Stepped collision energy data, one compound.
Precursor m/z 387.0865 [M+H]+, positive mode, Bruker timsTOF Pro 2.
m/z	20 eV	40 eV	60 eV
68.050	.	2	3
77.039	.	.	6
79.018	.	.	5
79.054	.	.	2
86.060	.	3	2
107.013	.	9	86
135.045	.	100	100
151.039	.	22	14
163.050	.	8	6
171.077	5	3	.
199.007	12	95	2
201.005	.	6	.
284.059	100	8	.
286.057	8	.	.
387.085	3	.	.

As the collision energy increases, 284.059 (C12H14NO5S+) gives way to 135.045 (C8H7O2+) as the dominant ion.
Which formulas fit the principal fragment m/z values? 284.059 C12H14NO5S+; 199.007 C8H7O4S+; 135.045 C8H7O2+; 107.013 C6H3O2+
Q: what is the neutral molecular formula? C15H18N2O8S
Predicted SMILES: NC(=O)COC(=O)C1CC(O)CN1S(=O)(=O)c1ccc2c(c1)OCCO2
